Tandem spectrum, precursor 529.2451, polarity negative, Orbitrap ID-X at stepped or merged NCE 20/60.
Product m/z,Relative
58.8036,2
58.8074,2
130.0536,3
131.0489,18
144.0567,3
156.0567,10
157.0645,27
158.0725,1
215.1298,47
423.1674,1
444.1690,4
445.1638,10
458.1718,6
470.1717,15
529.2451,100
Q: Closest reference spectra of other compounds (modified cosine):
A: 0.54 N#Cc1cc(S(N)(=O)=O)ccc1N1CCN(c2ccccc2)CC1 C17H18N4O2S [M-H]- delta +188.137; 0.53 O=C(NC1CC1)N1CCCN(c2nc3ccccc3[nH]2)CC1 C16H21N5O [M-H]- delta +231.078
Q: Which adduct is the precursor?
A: [M-H]-
Q: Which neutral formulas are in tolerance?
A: C18H37F2N8O6P (-3.4 ppm), C31H30N8O (-3.5 ppm), C25H35ClF4N6 (-4.5 ppm); 152 CHNOPSFCl formulas within 5 ppm
Q: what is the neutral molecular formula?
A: C31H30N8O
Q: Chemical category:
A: Diazinanes / Piperazines
Q: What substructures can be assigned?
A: tertiary amine, aniline nitrogen, benzene ring, piperazine, imidazole, pyrimidine
Q: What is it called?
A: Lck Inhibitor
Q: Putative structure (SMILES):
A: c12cnc(Nc3ccc(N4CCN(C)CC4)cc3)nc1n1c3ccccc3nc1n(-c1c(C)cccc1C)c2=O
